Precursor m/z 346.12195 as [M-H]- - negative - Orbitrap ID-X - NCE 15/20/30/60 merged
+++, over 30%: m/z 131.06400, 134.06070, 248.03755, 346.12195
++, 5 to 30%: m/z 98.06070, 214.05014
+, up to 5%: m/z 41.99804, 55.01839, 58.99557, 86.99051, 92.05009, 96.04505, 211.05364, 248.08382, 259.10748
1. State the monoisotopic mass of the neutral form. 347.1304
2. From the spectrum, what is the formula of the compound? C17H21N3O3S
3. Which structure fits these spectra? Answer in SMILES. CCN=C1SC(CC(=O)Nc2ccc(C(C)=O)cc2)C(=O)N1CC
